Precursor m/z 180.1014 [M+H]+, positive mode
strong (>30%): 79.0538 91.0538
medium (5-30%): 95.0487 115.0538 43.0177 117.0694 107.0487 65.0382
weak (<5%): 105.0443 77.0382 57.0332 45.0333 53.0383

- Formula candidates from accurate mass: C5H14ClN5 (+2.0 ppm), C10H13NO2 (-2.8 ppm)
- Deduce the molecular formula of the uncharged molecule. C10H13NO2
- Formula, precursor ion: C10H14NO2+
- Main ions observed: 115.0538 C9H7+; 91.0538 C7H7+; 79.0538 C6H7+
- Informative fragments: 77.0382 = phenyl
- Compound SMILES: CCC(N)(C(=O)O)c1ccccc1
- Chemical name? 2-amino-2-phenylbutanoic acid
- Which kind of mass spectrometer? Orbitrap ID-X
- Collision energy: NCE 60
